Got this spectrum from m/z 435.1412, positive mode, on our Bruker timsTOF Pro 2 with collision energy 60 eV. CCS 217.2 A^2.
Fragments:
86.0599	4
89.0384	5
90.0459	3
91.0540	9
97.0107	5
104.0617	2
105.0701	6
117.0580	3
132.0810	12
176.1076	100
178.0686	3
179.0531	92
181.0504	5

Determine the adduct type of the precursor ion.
[M+H]+
If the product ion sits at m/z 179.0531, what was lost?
C11H16N2O3S
Top-ranked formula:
C21H26N2O4S2
Molecular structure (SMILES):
O=C(NCc1ccc(S(=O)(=O)N2CCOCC2)cc1)c1cc2c(s1)CCCCC2
